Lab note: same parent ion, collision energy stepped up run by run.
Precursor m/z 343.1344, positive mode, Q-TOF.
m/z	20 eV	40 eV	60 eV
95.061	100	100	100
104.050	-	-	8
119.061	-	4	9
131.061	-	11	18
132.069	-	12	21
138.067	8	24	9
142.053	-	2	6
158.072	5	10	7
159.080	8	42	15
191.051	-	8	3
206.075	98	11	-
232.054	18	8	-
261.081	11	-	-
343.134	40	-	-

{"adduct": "[M+H]+", "fragments": "261.081 C12H13N4OS+; 232.054 C11H10N3OS+; 206.075 C10H12N3S+; 138.067 C6H8N3O+; 95.061 C5H7N2+", "formula": "C16H18N6OS", "smiles": "CSc1cnn(-c2ccccc2)c1NC(=O)NCc1ccnn1C"}
